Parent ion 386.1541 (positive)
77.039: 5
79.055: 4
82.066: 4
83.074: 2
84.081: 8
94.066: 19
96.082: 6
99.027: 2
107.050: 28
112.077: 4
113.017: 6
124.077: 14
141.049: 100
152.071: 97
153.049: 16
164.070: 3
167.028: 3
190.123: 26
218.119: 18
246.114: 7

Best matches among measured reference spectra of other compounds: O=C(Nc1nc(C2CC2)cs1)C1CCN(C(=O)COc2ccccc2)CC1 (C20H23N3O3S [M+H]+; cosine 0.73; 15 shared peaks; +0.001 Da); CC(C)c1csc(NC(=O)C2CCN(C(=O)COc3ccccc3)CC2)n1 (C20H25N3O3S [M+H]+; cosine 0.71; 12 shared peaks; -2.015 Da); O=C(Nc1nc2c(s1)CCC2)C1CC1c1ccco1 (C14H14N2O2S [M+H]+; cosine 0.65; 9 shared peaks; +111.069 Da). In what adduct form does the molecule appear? [M+H]+. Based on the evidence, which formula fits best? C20H23N3O3S. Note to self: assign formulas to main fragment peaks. 218.119 C13H16NO2+; 190.123 C12H16NO+; 153.049 C7H9N2S+; 152.071 C8H10NO2+; 141.049 C6H9N2S+; 124.077 C7H10NO+; 107.050 C7H7O+; 94.066 C6H8N+. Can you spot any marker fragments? 84.081 = tetrahydropyridinium (piperidine type). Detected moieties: amide; benzene ring; piperidine; thiazole. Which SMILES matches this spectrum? O=C(Nc1nc(C2CC2)cs1)C1CCCN(C(=O)COc2ccccc2)C1. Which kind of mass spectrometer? Bruker timsTOF Pro 2. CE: 40 eV. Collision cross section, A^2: 183.4.
